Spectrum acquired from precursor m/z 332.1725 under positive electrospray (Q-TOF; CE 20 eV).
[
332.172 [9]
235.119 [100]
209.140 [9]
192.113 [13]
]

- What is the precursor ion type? [M+H]+
- What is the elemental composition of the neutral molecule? C16H21N5O3
- Main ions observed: 235.119 C11H15N4O2+, 209.140 C10H17N4O+, 192.113 C10H14N3O+
- Best-matching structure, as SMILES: Cn1ccnc(N2CCCC(NC(=O)NCc3ccoc3)C2)c1=O
